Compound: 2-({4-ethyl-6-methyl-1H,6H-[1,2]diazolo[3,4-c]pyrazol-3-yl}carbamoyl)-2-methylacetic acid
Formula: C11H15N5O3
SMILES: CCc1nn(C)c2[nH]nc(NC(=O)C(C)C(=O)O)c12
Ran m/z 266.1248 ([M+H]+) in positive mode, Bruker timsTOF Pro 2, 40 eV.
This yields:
dominant [> 30 %]: 149.083 [C7H9N4+]
intermediate [5–30 %]: 151.098 [C7H11N4+], 134.059
minor [≤ 5 %]: 192.089 [C8H10N5O+], 123.067 [C5H7N4+], 122.072, 81.045
